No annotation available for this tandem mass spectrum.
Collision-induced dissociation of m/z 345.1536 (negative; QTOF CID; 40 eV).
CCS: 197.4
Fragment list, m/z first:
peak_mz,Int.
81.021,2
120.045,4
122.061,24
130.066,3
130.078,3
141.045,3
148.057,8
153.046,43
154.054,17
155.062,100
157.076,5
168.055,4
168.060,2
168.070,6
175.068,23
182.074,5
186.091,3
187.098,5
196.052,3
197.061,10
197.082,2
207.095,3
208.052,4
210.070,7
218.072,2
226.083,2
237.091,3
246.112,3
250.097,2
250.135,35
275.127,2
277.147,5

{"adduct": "[M-H]-", "formula": "C18H20F2N4O", "smiles": "Cc1ccccc1-n1ncc(NC(=O)NC23CCCC2C3)c1C(F)F", "name": "rac-3-[(1R,5R)-bicyclo[3.1.0]hexan-1-yl]-1-[5-(difluoromethyl)-1-(2-methylphenyl)-1H-pyrazol-4-yl]urea"}
